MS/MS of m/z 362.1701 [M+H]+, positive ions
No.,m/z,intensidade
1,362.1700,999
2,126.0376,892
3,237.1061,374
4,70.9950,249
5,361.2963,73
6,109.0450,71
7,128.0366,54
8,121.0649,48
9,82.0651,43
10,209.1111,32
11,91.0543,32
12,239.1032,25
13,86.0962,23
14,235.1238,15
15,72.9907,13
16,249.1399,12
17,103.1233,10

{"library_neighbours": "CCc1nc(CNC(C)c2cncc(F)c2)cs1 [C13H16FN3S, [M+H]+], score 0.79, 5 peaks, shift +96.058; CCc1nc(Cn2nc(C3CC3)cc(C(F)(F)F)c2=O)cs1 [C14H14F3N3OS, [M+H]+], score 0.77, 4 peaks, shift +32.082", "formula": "C19H24FN3OS", "diagnostic_ions": "109.0450 = fluorobenzyl; 91.0543 = benzyl/tropylium", "rdbe": "9", "smiles": "CCc1nc(CN2CCC(C(=O)NCc3ccc(F)cc3)CC2)cs1", "name": "1-[(2-ethyl-1,3-thiazol-4-yl)methyl]-N-[(4-fluorophenyl)methyl]piperidine-4-carboxamide", "instrument": "Bruker timsTOF Pro 2", "collision_energy": "stepped 20/40/60 eV", "ccs": "189.1"}
